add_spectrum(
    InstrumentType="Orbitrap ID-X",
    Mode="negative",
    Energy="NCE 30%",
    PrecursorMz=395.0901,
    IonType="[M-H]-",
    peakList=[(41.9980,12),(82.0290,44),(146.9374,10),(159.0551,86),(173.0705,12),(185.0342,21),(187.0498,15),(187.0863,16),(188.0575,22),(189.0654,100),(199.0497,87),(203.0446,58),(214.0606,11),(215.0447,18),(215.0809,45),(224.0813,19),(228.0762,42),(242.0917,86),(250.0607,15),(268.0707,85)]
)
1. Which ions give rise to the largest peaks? 268.0707 C14H10N3O3-, 242.0917 C13H12N3O2-, 228.0762 C12H10N3O2-, 199.0497 C11H7N2O2-, 189.0654 C10H9N2O2-, 188.0575 C10H8N2O2-, 159.0551 C9H7N2O-, 82.0290 C4H4NO-
2. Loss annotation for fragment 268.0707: C6H6ClN
3. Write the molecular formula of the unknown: C20H17ClN4O3
4. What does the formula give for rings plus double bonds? 14
5. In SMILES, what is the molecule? O=C(Cn1c(=O)cnc2cc(C(=O)NC3CC3)ccc21)Nc1ccc(Cl)cc1
